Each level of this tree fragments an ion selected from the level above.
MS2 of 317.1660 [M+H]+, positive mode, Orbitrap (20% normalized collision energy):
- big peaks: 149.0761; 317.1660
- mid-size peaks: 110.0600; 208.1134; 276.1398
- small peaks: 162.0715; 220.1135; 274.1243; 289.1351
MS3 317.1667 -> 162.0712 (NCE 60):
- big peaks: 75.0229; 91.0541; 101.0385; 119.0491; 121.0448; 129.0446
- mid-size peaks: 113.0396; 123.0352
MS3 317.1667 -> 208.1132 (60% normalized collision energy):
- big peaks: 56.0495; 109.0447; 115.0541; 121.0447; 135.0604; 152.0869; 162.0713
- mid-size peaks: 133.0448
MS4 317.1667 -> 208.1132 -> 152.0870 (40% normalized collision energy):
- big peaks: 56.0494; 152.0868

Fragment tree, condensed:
C18H22FN2O2+ -(C8H13NO2)-> C10H9FN+
C18H22FN2O2+ -(C6H7NO)-> C12H15FNO+ -(C3H4O)-> C9H11FN+
Best-fit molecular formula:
C18H21FN2O2
What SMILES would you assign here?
c1(C2(C(=O)N(C)Cc3c(C)noc3C)CCC2)cccc(F)c1
